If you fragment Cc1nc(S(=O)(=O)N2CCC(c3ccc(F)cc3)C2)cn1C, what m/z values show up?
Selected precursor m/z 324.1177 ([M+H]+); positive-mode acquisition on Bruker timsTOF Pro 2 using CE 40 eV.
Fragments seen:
strong (>30%): 159.023
medium (5-30%): 95.061 109.045 [C7H6F+] 115.033 147.061 [C10H8F+] 149.077 [C10H10F+] 164.088 [C10H11FN+] 177.034 188.049
weak (<5%): 74.007 [C2H4NS+] 83.061 [C4H7N2+] 101.018 111.056 129.071 134.053 [C9H7F+] 135.060 [C9H8F+] 143.028 324.119 [C15H19FN3O2S+]
